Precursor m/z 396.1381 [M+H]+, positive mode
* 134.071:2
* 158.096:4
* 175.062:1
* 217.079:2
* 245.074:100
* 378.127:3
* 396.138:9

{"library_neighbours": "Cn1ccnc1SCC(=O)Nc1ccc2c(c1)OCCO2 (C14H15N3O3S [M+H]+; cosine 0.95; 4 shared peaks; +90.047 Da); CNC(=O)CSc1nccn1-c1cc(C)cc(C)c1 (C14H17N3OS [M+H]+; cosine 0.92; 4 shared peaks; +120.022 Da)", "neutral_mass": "395.1304", "formula": "C21H21N3O3S", "precursor_ion": "C21H22N3O3S+", "fragments": "245.074 C13H13N2OS+", "smiles": "Cc1cccc(-n2ccnc2SCC(=O)Nc2ccc3c(c2)OCCO3)c1C", "instrument": "Orbitrap ID-X", "collision_energy": "NCE 30"}
